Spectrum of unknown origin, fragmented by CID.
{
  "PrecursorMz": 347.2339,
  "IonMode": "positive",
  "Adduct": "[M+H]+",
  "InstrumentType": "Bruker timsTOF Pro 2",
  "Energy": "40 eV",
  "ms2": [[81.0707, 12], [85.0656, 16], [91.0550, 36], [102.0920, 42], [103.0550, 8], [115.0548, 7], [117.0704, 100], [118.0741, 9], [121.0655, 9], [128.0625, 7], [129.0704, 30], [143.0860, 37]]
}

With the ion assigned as [M+H]+, the free molecule has mass 347.2339 - 1.0073 = 346.2266.
For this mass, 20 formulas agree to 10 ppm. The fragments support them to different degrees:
C20H30N2O3 +2.8 ppm, 100%
C18H27FN6 -4.3 ppm, 76%
C15H28F2N6O -7.6 ppm, 51%
C25H30O -8.8 ppm, 84%
The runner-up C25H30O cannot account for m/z 102.0920, which C20H30N2O3 explains as C5H12NO+.
The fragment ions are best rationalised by C20H30N2O3 (delta +2.8 ppm, RDBE 7).
Explaining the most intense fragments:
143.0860 C11H11+, loss of C9H20N2O3
129.0704 C10H9+, loss of C10H22N2O3
117.0704 C9H9+, loss of C11H22N2O3
102.0920 C5H12NO+, loss of C15H19NO2
91.0550 C7H7+, loss of C13H24N2O3; benzyl/tropylium
Possible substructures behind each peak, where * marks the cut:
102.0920 *NC1CCOCC1
91.0550 *C(*)c1ccccc1
Candidate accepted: O=C(NC1CCOCC1)NC(c1ccccc1)C1(CO)CCCCC1, C20H30N2O3.
